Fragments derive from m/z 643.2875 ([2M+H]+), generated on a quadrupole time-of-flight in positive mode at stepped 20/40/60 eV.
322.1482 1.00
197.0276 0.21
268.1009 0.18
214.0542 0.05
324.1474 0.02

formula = C17H23NO3S
precursor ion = C34H47N2O6S2+
smiles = c1(C)ccc(C(=O)N(C2CCC2)C2CCC2)cc1S(C)(=O)=O
